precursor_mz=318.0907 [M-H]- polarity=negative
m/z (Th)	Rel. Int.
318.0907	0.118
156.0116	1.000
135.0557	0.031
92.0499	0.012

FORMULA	C15H17N3O3S
FRAGMENTS	156.0116 C6H6NO2S-, 135.0557 C7H7N2O-
SMILES	Cc1ccc(C(=O)NCCNS(=O)(=O)c2ccccc2)cn1
NAME	N-(2-Benzenesulfonylamino-ethyl)-6-methyl-nicotinamide
INSTRUMENT	Orbitrap ID-X
COLLISION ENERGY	NCE 30%
